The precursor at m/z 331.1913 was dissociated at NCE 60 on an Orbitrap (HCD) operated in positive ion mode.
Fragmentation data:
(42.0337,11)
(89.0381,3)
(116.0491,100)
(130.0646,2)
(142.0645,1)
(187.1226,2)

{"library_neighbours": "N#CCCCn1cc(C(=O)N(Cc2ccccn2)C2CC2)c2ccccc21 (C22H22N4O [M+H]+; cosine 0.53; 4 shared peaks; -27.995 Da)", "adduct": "[M+H]+", "formula": "C21H22N4", "precursor_ion": "C21H23N4+", "groups": "tertiary amine; nitrile; benzene ring; imidazole", "smiles": "CC(C)c1nc2ccccc2n1C1CN(Cc2cccc(C#N)c2)C1"}
